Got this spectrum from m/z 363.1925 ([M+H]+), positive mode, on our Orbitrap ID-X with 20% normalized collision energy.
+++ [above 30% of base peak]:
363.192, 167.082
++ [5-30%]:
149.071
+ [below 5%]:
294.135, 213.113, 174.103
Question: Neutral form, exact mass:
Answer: 362.1855
Question: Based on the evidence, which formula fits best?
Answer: C20H22N6O
Question: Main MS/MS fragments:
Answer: 294.135 C16H16N5O+; 149.071 C8H9N2O+
Question: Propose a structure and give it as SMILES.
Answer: Cn1nc(C(=O)Nc2nc3ccccc3nc2N2CCCC2)cc1C1CC1
